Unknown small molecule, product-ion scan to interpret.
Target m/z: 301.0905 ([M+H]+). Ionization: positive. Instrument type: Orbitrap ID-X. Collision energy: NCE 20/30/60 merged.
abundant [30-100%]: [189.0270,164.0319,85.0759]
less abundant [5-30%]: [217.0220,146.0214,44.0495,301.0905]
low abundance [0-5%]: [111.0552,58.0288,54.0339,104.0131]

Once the [M+H]+ adduct is accounted for, M = 301.0905 - 1.0073 = 300.0832 Da.
Mass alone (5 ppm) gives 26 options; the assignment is C12H11F3N4O2, error -0.6 ppm, RDBE 8.
Assign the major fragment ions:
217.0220 C8H4F3N2O2+, loss of C4H8N2
189.0270 C7H4F3N2O+, loss of C5H8N2O
146.0214 C6H3F3N+, loss of C6H9N3O2
85.0759 C4H9N2+, loss of C8H3F3N2O2
44.0495 C2H6N+, loss of C10H6F3N3O2
Interpreted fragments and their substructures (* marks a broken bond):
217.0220 *C(=O)C(=O)Nc1cc(C(F)(F)F)ccn1
189.0270 *C(=O)Nc1cc(C(F)(F)F)ccn1
146.0214 *c1cc(C(F)(F)F)ccn1
85.0759 *N(C)CCC#N
So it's CN(CCC#N)C(=O)C(=O)Nc1cc(C(F)(F)F)ccn1, which fits C12H11F3N4O2.
